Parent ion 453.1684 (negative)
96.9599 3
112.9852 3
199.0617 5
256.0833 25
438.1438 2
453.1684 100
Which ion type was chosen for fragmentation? [M-H]-
Possible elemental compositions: C18H27F4N4O3P (0.0 ppm), C25H22N6O3 (+0.7 ppm), C19H29F3N2O5S (+1.6 ppm), C14H25ClF2N10O3 (-2.4 ppm); 120 CHNOPSFCl formulas within 5 ppm
MolecularFormula: C25H22N6O3
The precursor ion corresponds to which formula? C25H21N6O3-
Structure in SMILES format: Cc1nc(-c2ccc(NC(=O)CN3C(=O)NC(C)(c4ccc5ccccc5c4)C3=O)cc2)n[nH]1
Which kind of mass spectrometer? Orbitrap ID-X
CE: NCE 20%
